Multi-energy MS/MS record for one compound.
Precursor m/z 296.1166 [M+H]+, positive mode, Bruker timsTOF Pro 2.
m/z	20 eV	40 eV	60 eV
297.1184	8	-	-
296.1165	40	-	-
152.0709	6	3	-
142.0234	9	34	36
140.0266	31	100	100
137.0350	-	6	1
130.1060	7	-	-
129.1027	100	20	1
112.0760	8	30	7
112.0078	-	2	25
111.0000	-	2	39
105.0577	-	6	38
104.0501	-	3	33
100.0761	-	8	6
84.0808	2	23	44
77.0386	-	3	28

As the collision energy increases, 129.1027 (C6H13N2O+) gives way to 140.0266 (C7H7ClN+) as the dominant ion.
1. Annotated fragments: 140.0266 C7H7ClN+; 129.1027 C6H13N2O+; 112.0760 C6H10NO+; 112.0078 C6H5Cl+; 111.0000 C6H4Cl+; 105.0577 C7H7N+; 104.0501 C7H6N+; 84.0808 C5H10N+
2. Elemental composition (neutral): C14H18ClN3O2
3. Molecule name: 1-{2-[(4-chlorophenyl)amino]acetyl}piperidine-3-carboxamide
4. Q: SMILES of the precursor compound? NC(=O)C1CCCN(C(=O)CNc2ccc(Cl)cc2)C1
